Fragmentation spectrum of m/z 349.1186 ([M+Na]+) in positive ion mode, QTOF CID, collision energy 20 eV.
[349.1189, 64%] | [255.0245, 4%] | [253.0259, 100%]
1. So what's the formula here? C15H22N2O4S
2. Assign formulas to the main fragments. 253.0259 C8H10N2NaO4S+
3. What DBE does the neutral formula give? 6
4. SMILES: CN(CC(=O)OC1CCCCCC1)S(=O)(=O)c1cccnc1
